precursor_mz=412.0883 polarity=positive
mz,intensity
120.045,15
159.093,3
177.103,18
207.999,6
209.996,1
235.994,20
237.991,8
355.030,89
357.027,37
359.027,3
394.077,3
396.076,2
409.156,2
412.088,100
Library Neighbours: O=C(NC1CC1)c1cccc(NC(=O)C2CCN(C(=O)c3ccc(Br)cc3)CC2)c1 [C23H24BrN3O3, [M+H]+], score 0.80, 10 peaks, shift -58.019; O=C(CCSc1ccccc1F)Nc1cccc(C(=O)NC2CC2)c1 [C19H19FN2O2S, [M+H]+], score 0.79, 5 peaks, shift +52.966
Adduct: [M+H]+
Candidate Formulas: C21H18ClN3O2S (+0.5 ppm), C13H21F4NO5S2 (+3.2 ppm), C13H19ClFN5O5S (+7.5 ppm), C10H15ClF5N7O3 (-8.5 ppm); 216 CHNOPSFCl formulas within 10 ppm
Formula: C21H18ClN3O2S
Precursor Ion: C21H19ClN3O2S+
Smiles: O=C(Cc1csc(-c2ccccc2Cl)n1)Nc1cccc(C(=O)NC2CC2)c1
Instrument: Bruker timsTOF Pro 2
Collision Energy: 20 eV
Ccs: 192.2
